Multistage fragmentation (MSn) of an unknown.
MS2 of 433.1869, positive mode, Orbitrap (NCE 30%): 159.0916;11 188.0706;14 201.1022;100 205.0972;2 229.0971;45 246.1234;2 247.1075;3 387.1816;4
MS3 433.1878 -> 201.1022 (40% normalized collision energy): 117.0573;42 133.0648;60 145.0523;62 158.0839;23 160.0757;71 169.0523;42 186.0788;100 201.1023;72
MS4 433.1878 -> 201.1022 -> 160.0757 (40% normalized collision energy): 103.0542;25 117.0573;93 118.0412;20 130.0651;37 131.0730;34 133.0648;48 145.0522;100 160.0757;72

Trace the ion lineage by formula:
C24H25N4O4+ -(C12H12N2O3)-> C12H13N2O+ -(C2H3N)-> C10H10NO+
Question: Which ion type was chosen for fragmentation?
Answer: [M+H]+
Question: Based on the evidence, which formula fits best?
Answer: C24H24N4O4
Question: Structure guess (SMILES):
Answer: COc1ccc(-c2n[nH]c(C)c2CC(=O)NC(Cc2c[nH]c3ccccc23)C(=O)O)cc1
